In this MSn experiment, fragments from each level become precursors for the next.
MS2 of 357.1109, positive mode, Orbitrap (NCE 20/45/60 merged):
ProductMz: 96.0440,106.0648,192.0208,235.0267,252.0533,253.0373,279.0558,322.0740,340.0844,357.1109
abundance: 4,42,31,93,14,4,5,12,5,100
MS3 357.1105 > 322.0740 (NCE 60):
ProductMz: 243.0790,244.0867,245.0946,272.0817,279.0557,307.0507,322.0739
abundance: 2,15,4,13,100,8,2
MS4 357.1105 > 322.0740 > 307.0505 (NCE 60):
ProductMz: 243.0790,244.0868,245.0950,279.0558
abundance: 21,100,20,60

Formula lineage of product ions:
C18H18ClN4O2+ -(H5NO)-> C18H13ClN3O+ -(CH3)-> C17H10ClN3O+
1. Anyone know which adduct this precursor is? [M+H]+
2. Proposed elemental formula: C18H17ClN4O2
3. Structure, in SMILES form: COc1cc2c(NC(C)c3ccccn3)c(C(N)=O)cnc2cc1Cl
